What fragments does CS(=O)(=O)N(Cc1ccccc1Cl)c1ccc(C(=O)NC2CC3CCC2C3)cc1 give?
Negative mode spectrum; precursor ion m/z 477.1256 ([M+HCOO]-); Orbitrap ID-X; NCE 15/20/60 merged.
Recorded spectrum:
Strong, 30-100%: 44.9976. Medium, 5-30%: 431.0445 431.1193 [C22H24ClN2O3S-]. Weak, 0-5%: 194.0602 210.0664 254.0012 272.0117 331.1190 387.0534.
